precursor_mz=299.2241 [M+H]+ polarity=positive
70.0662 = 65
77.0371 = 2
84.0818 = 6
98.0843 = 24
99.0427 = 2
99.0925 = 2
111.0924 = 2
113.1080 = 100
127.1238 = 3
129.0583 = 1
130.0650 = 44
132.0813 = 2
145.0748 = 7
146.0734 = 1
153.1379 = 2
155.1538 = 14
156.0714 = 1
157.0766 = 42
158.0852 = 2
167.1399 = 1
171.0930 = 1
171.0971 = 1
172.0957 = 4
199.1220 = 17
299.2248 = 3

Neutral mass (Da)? 298.2157. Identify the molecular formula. C18H26N4. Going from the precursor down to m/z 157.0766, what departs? C8H18N2. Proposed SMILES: CC(CCN1CCN(C)CC1)Nc1ccnc2ccccc12. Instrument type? Bruker timsTOF Pro 2. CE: 40 eV.
